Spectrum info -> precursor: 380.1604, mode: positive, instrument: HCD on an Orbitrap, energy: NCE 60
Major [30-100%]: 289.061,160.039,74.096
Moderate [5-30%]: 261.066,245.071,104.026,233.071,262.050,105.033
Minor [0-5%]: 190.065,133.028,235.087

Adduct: [M+H]+
Candidate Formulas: C21H21N3O4 (-0.2 ppm), C13H23ClFN7O3 (-1.0 ppm), C9H21F4N9OS (+1.4 ppm), C18H22FN3O5 (-3.2 ppm), C10H24ClF2N7O4 (-4.0 ppm); 44 CHNOPSFCl formulas within 5 ppm
Formula: C21H21N3O4
Precursor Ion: C21H22N3O4+
Fragments: 289.061 C17H9N2O3+, 262.050 C16H8NO3+, 261.066 C16H9N2O2+, 233.071 C15H9N2O+, 160.039 C9H6NO2+, 105.033 C7H5O+, 104.026 C7H4O+, 74.096 C4H12N+
Smiles: CCN(CC)C(=O)c1ccccc1NC(=O)CN1C(=O)c2ccccc2C1=O
